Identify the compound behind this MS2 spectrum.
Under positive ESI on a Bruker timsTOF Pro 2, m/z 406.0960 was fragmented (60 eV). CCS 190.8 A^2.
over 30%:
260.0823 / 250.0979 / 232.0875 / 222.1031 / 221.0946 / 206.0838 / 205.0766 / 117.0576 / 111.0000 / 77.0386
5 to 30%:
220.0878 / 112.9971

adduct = [M+H]+
formula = C22H16ClN3O3
smiles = O=C(COc1ccccc1Cl)Nc1ccccc1-c1nc2ccccc2[nH]c1=O
